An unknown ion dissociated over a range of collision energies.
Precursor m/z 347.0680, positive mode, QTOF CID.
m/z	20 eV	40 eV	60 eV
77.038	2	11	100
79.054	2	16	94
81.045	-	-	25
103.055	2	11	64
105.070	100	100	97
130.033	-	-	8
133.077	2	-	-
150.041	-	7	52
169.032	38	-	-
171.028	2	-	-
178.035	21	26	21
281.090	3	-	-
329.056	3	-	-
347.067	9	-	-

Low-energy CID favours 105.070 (C8H9+), whereas high-energy CID favours 77.038 (C6H5+).
- Which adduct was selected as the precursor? [M+H]+
- Annotated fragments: 169.032 C8H9O2S+, 105.070 C8H9+, 103.055 C8H7+, 81.045 C4H5N2+, 77.038 C6H5+
- So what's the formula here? C14H13F3N2O3S
- Enter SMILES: Cc1ccc(C)c(S(=O)(=O)Nc2cc(C(F)(F)F)c[nH]c2=O)c1
